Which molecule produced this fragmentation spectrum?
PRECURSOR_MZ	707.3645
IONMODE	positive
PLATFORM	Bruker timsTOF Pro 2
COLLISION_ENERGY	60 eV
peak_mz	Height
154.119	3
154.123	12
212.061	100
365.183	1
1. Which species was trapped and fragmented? [2M+Na]+
2. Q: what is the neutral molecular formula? C16H24F2N4O2
3. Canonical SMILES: O=C(CC1(N2CCOCC2)CCCC1)Nc1ccn(CC(F)F)n1
4. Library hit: N-[1-(2,2-difluoroethyl)-1H-pyrazol-3-yl]-2-[1-(morpholin-4-yl)cyclopentyl]acetamide
